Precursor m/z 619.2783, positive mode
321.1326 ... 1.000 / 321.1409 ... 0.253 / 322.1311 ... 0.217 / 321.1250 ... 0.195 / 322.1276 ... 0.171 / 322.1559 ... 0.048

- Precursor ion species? [2M+Na]+
- What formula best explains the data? C16H18N4O2
- MS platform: Bruker timsTOF Pro 2
- Collision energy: 40 eV
- CCS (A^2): 233.6
